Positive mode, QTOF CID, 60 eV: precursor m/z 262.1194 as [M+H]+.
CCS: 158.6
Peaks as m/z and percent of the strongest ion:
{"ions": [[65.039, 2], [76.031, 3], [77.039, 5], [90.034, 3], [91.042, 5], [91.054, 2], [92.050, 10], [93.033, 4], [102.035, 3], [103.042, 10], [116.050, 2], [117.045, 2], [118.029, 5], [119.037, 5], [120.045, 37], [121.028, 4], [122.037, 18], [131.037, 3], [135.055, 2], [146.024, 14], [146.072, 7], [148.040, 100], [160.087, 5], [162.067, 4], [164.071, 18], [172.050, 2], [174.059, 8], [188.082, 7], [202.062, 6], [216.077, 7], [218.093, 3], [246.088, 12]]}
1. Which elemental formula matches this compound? C13H15N3O3
2. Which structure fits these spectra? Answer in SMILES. COc1cc(-c2nnc3n2CCOC3)ccc1OC
